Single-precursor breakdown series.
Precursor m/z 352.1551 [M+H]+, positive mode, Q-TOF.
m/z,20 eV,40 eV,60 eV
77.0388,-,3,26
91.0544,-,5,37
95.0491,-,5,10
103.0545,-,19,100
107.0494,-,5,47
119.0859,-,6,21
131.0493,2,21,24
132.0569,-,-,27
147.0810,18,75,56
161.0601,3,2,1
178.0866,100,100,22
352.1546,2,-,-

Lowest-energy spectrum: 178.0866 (C10H12NO2+) on top. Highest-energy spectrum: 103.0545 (C8H7+) on top.
Molecular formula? C21H21NO4. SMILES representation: O=C(NC1(c2ccc3c(c2)OCO3)CC1)C1CCCc2c(O)cccc21.
